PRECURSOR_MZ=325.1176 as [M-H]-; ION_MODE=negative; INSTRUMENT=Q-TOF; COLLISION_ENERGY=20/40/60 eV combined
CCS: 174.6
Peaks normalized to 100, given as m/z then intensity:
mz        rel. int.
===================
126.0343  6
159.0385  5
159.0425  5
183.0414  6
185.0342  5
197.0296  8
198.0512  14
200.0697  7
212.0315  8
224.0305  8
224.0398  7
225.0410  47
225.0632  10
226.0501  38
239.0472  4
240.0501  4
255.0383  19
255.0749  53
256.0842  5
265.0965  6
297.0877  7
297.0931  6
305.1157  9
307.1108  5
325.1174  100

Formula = C16H17F3N2O2
Smiles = CC1(O)CCN(C(=O)NCC#Cc2cccc(C(F)(F)F)c2)C1
